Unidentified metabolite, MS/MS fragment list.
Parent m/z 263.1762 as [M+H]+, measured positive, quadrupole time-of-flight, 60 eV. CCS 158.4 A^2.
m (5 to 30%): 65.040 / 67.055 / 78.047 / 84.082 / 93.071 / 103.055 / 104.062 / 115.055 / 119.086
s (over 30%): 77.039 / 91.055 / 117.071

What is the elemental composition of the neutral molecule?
C15H22N2O2
Enter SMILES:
Cc1ccccc1CCNC(=O)NC1(CO)CCC1
